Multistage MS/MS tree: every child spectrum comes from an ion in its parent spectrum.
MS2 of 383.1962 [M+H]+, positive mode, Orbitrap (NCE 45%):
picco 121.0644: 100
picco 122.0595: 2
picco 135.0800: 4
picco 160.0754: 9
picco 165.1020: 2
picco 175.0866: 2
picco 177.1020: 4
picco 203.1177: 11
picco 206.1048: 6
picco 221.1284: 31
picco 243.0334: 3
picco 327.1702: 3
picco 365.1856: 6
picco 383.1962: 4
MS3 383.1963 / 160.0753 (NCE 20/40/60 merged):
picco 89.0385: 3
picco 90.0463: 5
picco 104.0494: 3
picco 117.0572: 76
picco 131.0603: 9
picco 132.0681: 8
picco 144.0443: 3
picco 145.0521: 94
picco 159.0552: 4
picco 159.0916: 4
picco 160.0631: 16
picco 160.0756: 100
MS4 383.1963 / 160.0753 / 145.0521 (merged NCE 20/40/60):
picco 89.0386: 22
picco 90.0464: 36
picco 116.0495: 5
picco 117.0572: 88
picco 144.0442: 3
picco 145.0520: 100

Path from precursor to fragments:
C22H27N2O4+, minus C12H17NO3 gives C10H10NO+, minus CH3 gives C9H7NO+
1. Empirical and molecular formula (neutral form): C22H26N2O4
2. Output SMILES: C(CC(=O)Nc1ccc(OC)c(N2CCCCC2=O)c1)c1ccc(OC)cc1
